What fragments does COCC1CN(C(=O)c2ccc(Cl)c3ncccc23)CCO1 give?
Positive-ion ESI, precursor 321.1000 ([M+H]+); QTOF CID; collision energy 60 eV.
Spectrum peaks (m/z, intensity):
large (> 30 %): 192.022,164.026,163.019,128.050,101.039. medium (5–30 %): 162.011,77.040. small (≤ 5 %): 156.045,127.042,102.047,75.024.
